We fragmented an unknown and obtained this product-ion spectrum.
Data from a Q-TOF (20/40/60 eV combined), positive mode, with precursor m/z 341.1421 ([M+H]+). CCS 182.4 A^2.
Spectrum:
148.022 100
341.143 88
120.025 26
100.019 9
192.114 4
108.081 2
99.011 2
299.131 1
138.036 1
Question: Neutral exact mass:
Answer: 340.1336
Question: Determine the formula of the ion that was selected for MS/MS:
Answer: C18H18FN4O2+
Question: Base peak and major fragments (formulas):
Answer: 148.022 C8H3FNO+; 120.025 C7H3FN+
Question: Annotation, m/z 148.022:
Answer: C8H3FNO+
Question: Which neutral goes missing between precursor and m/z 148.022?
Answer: C10H15N3O
Question: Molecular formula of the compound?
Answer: C18H17FN4O2
Question: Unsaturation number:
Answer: 12
Question: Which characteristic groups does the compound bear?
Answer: amide, nitrile, benzene ring, pyrrolidine, aryl fluoride
Question: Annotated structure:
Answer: Cc1nnc(C23CCCC2CN(C(=O)c2ccc(F)c(C#N)c2)C3)o1
